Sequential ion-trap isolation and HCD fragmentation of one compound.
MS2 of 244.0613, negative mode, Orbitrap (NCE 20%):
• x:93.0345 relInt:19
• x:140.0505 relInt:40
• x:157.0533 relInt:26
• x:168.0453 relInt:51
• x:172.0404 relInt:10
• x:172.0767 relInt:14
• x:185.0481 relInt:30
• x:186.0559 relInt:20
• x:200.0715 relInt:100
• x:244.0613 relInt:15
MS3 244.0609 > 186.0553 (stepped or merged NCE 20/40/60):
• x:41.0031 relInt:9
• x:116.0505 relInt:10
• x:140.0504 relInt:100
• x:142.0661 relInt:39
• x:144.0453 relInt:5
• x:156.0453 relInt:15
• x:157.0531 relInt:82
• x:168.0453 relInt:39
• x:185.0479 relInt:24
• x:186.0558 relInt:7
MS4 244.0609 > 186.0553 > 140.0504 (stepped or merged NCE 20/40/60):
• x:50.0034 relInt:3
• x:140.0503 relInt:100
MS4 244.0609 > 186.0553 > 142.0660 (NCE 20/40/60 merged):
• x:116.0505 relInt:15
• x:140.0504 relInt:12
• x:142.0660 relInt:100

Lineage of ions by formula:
C13H10NO4- -(C2H2O2)-> C11H8NO2- -(CH2O2)-> C10H6N-
C13H10NO4- -(C2H2O2)-> C11H8NO2- -(CO2)-> C10H8N-
- Anyone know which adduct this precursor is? [M-H]-
- What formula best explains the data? C13H11NO4
- Which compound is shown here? 1-(2-methoxyphenyl)-6-oxo-1,6-dihydropyridine-3-carboxylic acid
- Molecular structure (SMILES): COc1ccccc1-n1cc(C(=O)O)ccc1=O
